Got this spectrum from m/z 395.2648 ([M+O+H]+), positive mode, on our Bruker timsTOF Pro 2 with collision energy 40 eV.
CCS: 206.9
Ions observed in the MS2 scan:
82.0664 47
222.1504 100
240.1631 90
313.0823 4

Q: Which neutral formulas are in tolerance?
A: C20H42O2S2 (0.0 ppm), C20H34N4O3 (-1.3 ppm), C16H30N10O (+5.8 ppm), C21H32F2N4 (+8.2 ppm); 22 CHNOPSFCl formulas within 10 ppm
Q: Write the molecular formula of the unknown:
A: C20H34N4O3
Q: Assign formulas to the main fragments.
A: 222.1504 C13H20NO2+, 82.0664 C5H8N+
Q: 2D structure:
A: CC(C)(C)c1nc(CN2CCCN(C(=O)C(O)C3CCCCC3)CC2)no1
